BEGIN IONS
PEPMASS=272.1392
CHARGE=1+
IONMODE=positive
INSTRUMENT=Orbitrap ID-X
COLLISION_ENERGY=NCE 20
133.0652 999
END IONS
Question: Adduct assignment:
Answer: [M+H]+
Question: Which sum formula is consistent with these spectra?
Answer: C15H17N3O2
Question: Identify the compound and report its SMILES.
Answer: Cc1cccc(C(=O)NCc2noc(C3CC3)n2)c1C
